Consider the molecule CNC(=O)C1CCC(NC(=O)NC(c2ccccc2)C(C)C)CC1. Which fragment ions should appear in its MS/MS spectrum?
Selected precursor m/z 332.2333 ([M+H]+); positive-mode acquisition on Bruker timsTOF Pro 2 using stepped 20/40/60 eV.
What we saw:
m/z: 81.0709, 83.0863, 91.0549, 105.0703, 118.0418, 126.0920, 133.0656, 133.1018, 134.0692, 140.1077, 150.1283, 157.1342, 183.1134, 188.0717, 332.2337
int: 8, 18, 60, 5, 3, 86, 19, 59, 14, 77, 15, 70, 100, 13, 6
label: C6H9+, C6H11+, C7H7+, -, -, C7H12NO+, -, C10H13+, -, C8H14NO+, C10H16N+, C8H17N2O+, C9H15N2O2+, -, C19H30N3O2+
Ion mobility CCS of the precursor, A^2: 182.7
